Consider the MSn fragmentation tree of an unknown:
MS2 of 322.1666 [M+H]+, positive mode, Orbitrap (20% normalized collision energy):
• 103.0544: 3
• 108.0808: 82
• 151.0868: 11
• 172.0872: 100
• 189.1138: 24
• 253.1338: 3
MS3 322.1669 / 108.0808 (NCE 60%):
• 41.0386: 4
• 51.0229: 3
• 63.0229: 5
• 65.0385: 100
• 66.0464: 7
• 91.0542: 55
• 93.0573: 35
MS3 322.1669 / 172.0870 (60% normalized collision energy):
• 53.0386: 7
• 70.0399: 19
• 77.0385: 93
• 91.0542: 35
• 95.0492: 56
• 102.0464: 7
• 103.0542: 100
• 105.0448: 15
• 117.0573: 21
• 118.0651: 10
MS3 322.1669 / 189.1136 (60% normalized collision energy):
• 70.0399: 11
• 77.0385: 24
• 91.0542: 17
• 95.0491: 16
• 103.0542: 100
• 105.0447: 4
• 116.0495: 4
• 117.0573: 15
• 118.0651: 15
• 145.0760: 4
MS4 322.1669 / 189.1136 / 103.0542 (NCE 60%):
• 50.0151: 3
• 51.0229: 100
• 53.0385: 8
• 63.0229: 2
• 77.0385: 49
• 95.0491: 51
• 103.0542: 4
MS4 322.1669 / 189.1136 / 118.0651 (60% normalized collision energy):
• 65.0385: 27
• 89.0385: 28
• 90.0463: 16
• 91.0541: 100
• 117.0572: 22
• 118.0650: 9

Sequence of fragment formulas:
C18H20N5O+, minus C11H10N4O gives C7H10N+
C18H20N5O+, minus C8H10N2O gives C10H10N3+
C18H20N5O+, minus C8H7NO gives C10H13N4+, minus C2H6N4 gives C8H7+
C18H20N5O+, minus C8H7NO gives C10H13N4+, minus C2H5N3 gives C8H8N+
Neutral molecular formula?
C18H19N5O
Molecular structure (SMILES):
Cc1cccc(NC(=O)NC(Cn2nccn2)c2ccccc2)c1
